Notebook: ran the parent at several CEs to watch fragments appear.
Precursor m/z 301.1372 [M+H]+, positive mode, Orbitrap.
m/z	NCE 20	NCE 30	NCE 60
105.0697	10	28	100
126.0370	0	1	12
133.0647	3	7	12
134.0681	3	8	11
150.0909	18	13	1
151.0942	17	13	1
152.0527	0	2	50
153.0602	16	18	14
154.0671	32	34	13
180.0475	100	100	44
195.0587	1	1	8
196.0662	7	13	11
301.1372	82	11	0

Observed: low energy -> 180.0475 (C9H10NOS+) base peak; high energy -> 105.0697 (C8H9+) base peak.
formula	C17H20N2OS
name	7-METHYL-N-[(4-METHYLPHENYL)METHYL]-4H,5H,6H,7H-THIENO[2,3-B]PYRIDINE-2-CARBOXAMIDE
smiles	Cc1ccc(CNC(=O)c2cc3c(s2)N(C)CCC3)cc1
